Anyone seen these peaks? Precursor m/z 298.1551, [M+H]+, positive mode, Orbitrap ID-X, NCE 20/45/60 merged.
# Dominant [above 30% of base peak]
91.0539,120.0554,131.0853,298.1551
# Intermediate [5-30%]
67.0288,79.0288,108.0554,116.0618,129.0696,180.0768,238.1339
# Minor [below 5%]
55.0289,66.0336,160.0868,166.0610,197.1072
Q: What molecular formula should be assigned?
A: C17H19N3O2
Q: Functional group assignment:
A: ester; methoxy; aniline nitrogen; benzene ring; pyrrolidine; pyrimidine
Q: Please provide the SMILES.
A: C1CN(c2nc(C)cc(C(=O)OC)n2)CC1c1ccccc1
